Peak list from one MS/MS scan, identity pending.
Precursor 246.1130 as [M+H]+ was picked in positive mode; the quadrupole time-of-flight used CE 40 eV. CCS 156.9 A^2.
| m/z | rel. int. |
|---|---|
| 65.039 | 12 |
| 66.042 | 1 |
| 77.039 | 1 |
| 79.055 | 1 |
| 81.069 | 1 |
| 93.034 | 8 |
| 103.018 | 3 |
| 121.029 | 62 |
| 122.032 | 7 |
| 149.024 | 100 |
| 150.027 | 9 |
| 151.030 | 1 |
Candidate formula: C14H15NO3
Which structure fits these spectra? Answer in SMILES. C=C1CCN(C(=O)c2ccc(C(=O)O)cc2)CC1
Compound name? 4-(4-methylidenepiperidine-1-carbonyl)benzoic acid
